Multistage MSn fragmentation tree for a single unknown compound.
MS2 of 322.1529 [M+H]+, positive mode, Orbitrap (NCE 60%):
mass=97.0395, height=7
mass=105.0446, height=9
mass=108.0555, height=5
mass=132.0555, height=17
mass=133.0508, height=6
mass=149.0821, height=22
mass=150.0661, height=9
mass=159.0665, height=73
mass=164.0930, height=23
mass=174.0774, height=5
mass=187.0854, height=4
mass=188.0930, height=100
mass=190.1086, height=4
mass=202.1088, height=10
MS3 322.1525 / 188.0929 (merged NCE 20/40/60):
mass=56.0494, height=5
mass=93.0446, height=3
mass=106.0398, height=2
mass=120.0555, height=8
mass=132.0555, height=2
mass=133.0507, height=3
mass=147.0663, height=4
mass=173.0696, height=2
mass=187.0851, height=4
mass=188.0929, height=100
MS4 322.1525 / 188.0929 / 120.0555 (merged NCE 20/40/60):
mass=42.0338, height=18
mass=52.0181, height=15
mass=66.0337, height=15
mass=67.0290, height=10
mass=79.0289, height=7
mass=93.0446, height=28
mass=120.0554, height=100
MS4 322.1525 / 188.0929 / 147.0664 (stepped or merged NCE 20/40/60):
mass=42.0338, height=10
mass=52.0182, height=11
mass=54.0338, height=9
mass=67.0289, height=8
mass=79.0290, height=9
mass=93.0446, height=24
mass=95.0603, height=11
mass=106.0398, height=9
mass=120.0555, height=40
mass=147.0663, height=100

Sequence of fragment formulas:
C15H16N9+, minus C6H6N4 gives C9H10N5+, minus C3H4N2 gives C6H6N3+
C15H16N9+, minus C6H6N4 gives C9H10N5+, minus C2H3N gives C7H7N4+
Q: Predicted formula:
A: C15H15N9
Q: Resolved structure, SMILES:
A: CN(c1ncnc2c1ncn2C)C1CN(c2nccnc2C#N)C1
